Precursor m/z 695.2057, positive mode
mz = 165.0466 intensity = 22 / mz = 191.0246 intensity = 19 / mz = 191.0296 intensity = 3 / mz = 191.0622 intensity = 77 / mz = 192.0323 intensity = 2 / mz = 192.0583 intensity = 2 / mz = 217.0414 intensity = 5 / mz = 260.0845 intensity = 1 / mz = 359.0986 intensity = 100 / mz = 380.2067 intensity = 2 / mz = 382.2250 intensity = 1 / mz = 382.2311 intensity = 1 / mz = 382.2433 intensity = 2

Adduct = [2M+Na]+
Formula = C15H20N4OS2
Precursor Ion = C30H40N8NaO2S4+
Fragments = 217.0414 C9H10N2NaOS+; 191.0622 C8H12N2NaS+; 191.0246 C7H8N2NaOS+; 165.0466 C6H10N2NaS+
Smiles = Cc1cnc(C(C)NC(=O)NC(C)c2csc(C3CC3)n2)s1
Instrument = Bruker timsTOF Pro 2
Collision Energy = 60 eV
Ccs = 257.5
